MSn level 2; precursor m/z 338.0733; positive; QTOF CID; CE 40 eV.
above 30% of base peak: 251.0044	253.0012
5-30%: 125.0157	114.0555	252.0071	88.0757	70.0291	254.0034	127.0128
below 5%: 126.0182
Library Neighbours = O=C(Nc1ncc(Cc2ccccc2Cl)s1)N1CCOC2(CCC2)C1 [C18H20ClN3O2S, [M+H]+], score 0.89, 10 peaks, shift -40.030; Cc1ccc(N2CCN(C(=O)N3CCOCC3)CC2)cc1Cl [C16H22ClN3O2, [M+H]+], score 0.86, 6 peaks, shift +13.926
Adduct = [M+H]+
Formula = C15H16ClN3O2S
Groups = urea, benzene ring, morpholine, thiazole, aryl chloride
Smiles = O=C(Nc1ncc(Cc2ccccc2Cl)s1)N1CCOCC1
